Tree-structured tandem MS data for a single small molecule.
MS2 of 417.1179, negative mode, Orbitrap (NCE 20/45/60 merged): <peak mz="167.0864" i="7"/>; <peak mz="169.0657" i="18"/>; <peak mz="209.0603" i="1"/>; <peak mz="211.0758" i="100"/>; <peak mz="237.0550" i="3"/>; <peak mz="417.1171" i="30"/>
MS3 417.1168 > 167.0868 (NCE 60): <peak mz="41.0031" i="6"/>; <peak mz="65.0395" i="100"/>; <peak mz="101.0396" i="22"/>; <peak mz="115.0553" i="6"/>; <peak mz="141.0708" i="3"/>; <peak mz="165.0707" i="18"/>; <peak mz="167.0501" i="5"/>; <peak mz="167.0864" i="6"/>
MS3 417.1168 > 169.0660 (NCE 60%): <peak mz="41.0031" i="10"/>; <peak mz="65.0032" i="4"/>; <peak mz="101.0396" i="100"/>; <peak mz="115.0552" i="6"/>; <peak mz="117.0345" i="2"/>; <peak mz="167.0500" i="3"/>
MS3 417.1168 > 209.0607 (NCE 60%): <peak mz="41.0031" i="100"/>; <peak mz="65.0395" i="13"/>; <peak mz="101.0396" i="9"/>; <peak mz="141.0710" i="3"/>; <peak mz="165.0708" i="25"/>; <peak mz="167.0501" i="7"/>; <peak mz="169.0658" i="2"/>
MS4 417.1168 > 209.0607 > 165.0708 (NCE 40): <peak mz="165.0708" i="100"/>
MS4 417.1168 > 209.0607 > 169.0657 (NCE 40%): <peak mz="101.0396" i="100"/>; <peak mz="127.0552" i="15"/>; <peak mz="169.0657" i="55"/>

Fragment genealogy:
C21H21O9- -(C8H10O9)-> C13H11-
C21H21O9- -(C7H12O7)-> C14H9O2- -(CO2)-> C13H9-
C21H21O9- -(C7H12O7)-> C14H9O2- -(C2O)-> C12H9O-
1. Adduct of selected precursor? [M-H]-
2. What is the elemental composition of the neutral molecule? C21H22O9
3. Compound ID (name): [3,4,5-trihydroxy-6-(hydroxymethyl)oxan-2-yl] 2,4-dihydroxy-6-[(E)-2-phenylethenyl]benzoate
4. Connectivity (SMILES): O=C(OC1OC(CO)C(O)C(O)C1O)c1c(O)cc(O)cc1C=Cc1ccccc1
